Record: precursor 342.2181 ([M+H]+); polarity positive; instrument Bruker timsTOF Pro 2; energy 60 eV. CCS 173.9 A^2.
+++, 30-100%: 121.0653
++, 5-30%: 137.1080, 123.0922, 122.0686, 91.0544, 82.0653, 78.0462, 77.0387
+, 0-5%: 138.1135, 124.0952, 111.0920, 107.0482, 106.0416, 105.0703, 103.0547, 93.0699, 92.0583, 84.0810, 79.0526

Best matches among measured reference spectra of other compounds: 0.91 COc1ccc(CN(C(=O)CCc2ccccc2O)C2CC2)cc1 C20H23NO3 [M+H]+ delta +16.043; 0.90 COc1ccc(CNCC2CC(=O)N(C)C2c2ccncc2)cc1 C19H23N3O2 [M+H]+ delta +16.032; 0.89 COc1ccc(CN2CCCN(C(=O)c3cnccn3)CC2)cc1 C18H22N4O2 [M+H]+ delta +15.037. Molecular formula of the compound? C20H27N3O2. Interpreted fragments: 121.0653 C8H9O+, 91.0544 C7H7+, 77.0387 C6H5+. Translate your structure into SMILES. COc1ccc(CN(C(=O)CCc2c(C)nn(C)c2C)C2CC2)cc1.
